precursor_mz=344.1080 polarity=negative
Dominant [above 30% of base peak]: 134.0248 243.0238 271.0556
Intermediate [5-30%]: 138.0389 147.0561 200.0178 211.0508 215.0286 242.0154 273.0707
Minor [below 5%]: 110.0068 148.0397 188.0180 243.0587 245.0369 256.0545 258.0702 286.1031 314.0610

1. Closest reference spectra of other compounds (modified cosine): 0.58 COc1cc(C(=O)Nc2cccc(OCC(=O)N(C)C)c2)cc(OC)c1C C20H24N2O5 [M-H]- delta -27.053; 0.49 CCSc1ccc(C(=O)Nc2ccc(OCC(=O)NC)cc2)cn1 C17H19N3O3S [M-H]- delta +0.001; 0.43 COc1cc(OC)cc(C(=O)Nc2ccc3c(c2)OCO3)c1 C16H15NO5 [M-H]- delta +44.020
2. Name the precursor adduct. [M-H]-
3. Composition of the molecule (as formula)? C17H19N3O3S
4. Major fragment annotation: 273.0707 C14H13N2O2S-; 271.0556 C14H11N2O2S-; 243.0238 C12H7N2O2S-; 242.0154 C12H6N2O2S-; 215.0286 C11H7N2OS-; 211.0508 C12H7N2O2-; 147.0561 C8H7N2O-; 134.0248 C7H4NO2-
5. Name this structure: 6-(ethylsulfanyl)-N-{3-[(methylcarbamoyl)methoxy]phenyl}pyridine-3-carboxamide
6. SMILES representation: CCSc1ccc(C(=O)Nc2cccc(OCC(=O)NC)c2)cn1
7. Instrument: Bruker timsTOF Pro 2
8. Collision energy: 40 eV
9. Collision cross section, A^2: 189.0
